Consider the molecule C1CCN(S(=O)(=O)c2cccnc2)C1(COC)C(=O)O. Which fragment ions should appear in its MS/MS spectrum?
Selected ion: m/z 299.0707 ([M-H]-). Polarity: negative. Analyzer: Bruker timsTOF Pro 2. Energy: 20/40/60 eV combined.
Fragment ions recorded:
141.997 100
78.035 40
223.054 9
159.093 8
299.069 3
